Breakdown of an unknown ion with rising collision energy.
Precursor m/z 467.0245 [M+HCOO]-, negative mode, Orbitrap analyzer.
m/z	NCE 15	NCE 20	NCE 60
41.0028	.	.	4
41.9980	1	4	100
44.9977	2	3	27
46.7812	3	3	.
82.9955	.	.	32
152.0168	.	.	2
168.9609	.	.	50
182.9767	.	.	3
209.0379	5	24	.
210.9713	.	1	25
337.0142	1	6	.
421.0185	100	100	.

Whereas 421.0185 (C19H15Cl2N2O3S-) is the most intense fragment under gentle conditions, 41.9980 (CNO-) prevails under harsh ones.
{"fragments": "421.0185 C19H15Cl2N2O3S-; 82.9955 C4H3S-; 41.9980 CNO-", "formula": "C19H16Cl2N2O3S", "name": "5-(3,4-dichlorophenyl)-N-{3-[(thiophen-2-ylcarbonyl)amino]propyl}furan-2-carboxamide", "smiles": "O=C(NCCCNC(=O)c1cccs1)c1ccc(-c2ccc(Cl)c(Cl)c2)o1"}
